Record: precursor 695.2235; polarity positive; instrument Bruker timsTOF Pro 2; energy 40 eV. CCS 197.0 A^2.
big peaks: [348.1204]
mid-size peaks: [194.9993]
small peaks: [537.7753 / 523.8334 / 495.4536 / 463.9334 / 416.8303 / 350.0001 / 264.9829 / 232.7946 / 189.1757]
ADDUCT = [2M+H]+
FORMULA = C12H21N5O3S2
FRAGMENTS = 194.9993 C3H7N4O2S2+
SMILES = CS(=O)(=O)Nc1nnc(NC(=O)C2CCCCCCC2N)s1
